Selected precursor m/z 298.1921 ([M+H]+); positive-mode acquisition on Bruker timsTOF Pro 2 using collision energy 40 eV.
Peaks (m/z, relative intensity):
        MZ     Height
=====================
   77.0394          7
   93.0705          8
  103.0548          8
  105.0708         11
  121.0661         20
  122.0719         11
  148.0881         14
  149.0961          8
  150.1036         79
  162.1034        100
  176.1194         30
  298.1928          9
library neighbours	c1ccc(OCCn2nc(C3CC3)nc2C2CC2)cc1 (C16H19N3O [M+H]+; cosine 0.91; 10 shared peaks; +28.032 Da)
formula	C18H23N3O
precursor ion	C18H24N3O+
diagnostic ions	77.0394 = phenyl
smiles	CCc1cccc(OCCn2nc(C3CC3)nc2C2CC2)c1
